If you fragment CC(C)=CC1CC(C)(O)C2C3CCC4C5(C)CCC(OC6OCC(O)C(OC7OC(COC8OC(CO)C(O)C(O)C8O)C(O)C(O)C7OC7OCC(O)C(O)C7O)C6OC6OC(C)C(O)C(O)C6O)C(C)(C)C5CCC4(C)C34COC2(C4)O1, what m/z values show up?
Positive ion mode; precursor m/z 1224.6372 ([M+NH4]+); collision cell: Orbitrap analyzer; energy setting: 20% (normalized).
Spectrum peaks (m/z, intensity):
DOMINANT, over 30%: 85.028	97.028	129.054	279.108	295.104	455.353
INTERMEDIATE, 5 to 30%: 111.044	115.039
